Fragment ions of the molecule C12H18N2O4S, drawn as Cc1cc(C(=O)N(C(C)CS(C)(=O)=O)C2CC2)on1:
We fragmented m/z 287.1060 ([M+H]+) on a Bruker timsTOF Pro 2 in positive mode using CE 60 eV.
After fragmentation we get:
125.0485 5
111.0558 2 C5H7N2O+
110.0264 5
110.0230 31 C5H4NO2+
109.0774 11 C6H9N2+
109.0388 4 C5H5N2O+
99.0575 4
95.0720 5 C6H9N+
95.0595 4 C5H7N2+
92.0487 10 C6H6N+
83.9899 2
83.0743 5 C5H9N+
82.0672 4
82.0289 100 C4H4NO+
70.0664 6
Ion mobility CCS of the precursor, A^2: 157.9
